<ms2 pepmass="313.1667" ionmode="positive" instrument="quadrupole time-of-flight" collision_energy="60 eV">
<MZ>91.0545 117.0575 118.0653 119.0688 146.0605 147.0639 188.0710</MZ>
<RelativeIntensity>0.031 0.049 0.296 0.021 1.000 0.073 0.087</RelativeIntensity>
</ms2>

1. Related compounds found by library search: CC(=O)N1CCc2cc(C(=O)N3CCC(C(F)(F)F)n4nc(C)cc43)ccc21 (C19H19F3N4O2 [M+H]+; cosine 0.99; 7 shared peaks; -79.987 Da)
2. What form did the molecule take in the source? [M+H]+
3. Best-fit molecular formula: C17H20N4O2
4. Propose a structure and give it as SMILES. CC(=O)N1CCc2cc(C(=O)NCCCn3ccnc3)ccc21
